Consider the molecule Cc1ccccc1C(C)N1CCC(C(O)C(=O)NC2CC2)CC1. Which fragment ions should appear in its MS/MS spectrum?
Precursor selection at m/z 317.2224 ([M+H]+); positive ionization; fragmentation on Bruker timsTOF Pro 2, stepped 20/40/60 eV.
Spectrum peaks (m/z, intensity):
dominant, above 30% of base peak:
119.0865 199.1448 317.2225
intermediate, 5-30%:
91.0549 103.0552 114.0923 117.0709 142.0873
minor, below 5%:
77.0393 96.0815 104.0626 115.0551
CCS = 175.9
